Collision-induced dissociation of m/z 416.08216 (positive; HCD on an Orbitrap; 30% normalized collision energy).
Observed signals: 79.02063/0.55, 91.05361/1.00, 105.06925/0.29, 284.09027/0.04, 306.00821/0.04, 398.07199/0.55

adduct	[M+H]+
neutral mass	415.0757
precursor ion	C20H19ClN3O3S+
fragments	398.07199 C20H17ClN3O2S+; 306.00821 C13H9ClN3O2S+; 91.05361 C7H7+
neutral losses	H2O (water) to 398.07199
diagnostic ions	91.05361 = benzyl/tropylium
formula	C20H18ClN3O3S
rdbe	13
groups	amide, methoxy, thioether, benzene ring, pyrimidine, aryl chloride
smiles	COc1ccc(NC(=O)c2nc(SCc3ccccc3)ncc2Cl)c(OC)c1
